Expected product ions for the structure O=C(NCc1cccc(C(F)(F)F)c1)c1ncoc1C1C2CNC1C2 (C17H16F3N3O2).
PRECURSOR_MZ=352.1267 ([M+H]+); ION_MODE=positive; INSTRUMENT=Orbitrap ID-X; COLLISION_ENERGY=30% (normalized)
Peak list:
[68.049  100; 159.042  95; 152.082  51; 177.066  30; 352.129  21; 173.058  17; 312.116  9; 186.072  7; 285.086  7; 226.085  7; 150.055  7]
